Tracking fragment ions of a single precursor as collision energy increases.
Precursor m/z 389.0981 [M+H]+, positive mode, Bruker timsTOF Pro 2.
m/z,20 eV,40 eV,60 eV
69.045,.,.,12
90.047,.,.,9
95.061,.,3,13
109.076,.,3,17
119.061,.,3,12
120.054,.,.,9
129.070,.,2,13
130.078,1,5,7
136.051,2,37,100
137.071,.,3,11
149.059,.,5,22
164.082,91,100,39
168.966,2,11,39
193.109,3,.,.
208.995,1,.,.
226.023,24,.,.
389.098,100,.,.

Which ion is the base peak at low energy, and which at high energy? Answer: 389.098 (C18H22BrN4O+) and 136.051 (C6H6N3O+), respectively.
Q: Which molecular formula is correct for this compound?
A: C18H21BrN4O
Q: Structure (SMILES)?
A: Cn1cc(NC(=O)N2CC(Cc3ccccc3Br)C2)c(C2CC2)n1
